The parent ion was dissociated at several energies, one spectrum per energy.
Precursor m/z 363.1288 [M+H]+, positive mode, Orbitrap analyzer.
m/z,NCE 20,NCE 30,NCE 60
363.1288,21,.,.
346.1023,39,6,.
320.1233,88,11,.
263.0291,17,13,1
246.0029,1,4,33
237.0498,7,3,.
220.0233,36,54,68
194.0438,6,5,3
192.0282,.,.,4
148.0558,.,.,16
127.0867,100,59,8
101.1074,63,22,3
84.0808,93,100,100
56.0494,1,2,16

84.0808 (C5H10N+) becomes the base peak at high energy, while 127.0867 (C6H11N2O+) holds that role at low energy.
Question: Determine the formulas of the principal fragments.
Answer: 346.1023 C17H17FN3O2S+; 320.1233 C16H19FN3OS+; 263.0291 C12H8FN2O2S+; 246.0029 C12H5FNO2S+; 220.0233 C11H7FNOS+; 127.0867 C6H11N2O+; 101.1074 C5H13N2+; 84.0808 C5H10N+
Question: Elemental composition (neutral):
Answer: C17H19FN4O2S
Question: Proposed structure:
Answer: NC(=O)Nc1cc(-c2cccc(F)c2)sc1C(=O)NC1CCCNC1
